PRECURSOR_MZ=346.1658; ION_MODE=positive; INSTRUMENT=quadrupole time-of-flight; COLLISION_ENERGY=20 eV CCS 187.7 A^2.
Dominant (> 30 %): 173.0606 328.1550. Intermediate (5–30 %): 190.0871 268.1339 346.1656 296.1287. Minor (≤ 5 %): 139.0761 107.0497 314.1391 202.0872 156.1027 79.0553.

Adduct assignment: [M+H]+. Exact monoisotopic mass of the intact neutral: 345.1576. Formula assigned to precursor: C19H24NO5+. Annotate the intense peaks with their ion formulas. 328.1550 C19H22NO4+, 296.1287 C18H18NO3+, 268.1339 C17H18NO2+, 190.0871 C11H12NO2+, 173.0606 C11H9O2+. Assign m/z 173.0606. C11H9O2+. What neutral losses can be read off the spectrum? H2O (water) to 328.1550. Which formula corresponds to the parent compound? C19H23NO5. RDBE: 9. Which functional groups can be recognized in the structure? ester; amide; alcohol; methoxy; benzene ring; furan. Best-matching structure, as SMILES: O=C(OC)C1CC(O)C(CNC(=O)c2coc3ccc(CC)cc23)C1. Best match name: methyl (3R,4R)-3-{[(5-ethyl-1-benzofuran-3-yl)formamido]methyl}-4-hydroxycyclopentane-1-carboxylate.
